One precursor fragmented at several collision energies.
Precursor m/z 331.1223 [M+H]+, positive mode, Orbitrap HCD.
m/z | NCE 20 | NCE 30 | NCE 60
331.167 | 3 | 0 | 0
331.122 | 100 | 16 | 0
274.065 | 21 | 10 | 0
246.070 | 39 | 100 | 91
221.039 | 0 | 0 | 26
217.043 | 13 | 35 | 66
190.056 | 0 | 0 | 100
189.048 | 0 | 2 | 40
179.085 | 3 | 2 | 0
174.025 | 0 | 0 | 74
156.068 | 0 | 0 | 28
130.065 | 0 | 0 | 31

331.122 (C16H19N4O2S+) is most intense at low collision energy but is overtaken by 190.056 (C10H10N2S+) at high collision energy.
{"fragments": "274.065 C13H12N3O2S+, 246.070 C12H12N3OS+, 217.043 C11H9N2OS+, 190.056 C10H10N2S+, 189.048 C10H9N2S+, 174.025 C9H6N2S+, 156.068 C10H8N2+", "formula": "C16H18N4O2S", "smiles": "C=CCNC(=O)CNC(=O)c1cccc(-n2ccnc2SC)c1"}
